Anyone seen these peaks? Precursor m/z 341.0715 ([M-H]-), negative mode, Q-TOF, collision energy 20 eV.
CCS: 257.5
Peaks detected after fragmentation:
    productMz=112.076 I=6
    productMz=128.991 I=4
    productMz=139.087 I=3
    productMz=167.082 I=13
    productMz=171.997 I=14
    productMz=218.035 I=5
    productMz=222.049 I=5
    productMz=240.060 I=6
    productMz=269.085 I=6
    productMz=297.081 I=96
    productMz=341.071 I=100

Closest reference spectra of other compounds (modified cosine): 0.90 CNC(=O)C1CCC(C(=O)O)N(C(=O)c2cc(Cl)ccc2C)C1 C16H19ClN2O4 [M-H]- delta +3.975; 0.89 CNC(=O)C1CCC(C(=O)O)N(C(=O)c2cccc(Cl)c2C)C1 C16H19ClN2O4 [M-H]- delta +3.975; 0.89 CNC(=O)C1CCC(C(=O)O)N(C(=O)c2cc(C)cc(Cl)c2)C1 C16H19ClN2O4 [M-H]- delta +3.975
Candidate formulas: C15H16ClFN2O4 (+1.5 ppm), C14H11FN8S (-6.9 ppm), C8H19ClN8OS2 (-7.0 ppm), C16H14F4N2S (-7.6 ppm); 102 CHNOPSFCl formulas within 10 ppm
What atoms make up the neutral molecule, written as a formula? C15H16ClFN2O4
Which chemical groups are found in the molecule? carboxylic acid; amide; benzene ring; piperidine; aryl fluoride; aryl chloride
In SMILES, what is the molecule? CNC(=O)C1CCC(C(=O)O)N(C(=O)c2cc(F)cc(Cl)c2)C1
